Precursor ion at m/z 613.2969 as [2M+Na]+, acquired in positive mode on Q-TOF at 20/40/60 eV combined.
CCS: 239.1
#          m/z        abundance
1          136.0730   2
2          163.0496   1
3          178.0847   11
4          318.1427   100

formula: C14H21N3O4
fragments: 318.1427 C14H21N3NaO4+; 178.0847 C8H13NNaO2+
smiles: CCn1cc(C(=O)N(CCC(=O)O)CC2CCCO2)cn1
